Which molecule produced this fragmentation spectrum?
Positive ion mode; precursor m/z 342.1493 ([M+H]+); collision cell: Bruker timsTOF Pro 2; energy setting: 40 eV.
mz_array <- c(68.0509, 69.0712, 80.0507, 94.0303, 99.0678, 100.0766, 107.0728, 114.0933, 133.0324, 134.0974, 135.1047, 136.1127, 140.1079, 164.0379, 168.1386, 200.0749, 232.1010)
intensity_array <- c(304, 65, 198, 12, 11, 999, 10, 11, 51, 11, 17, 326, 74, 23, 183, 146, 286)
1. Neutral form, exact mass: 341.1409
2. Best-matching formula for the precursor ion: C15H24N3O4S+
3. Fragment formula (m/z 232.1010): C10H18NO3S+
4. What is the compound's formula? C15H23N3O4S
5. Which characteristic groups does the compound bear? methoxy; sulfonamide; pyrrolidine
6. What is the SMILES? COC1CC(c2nc(C3CC3)no2)N(S(=O)(=O)CCC2CC2)C1
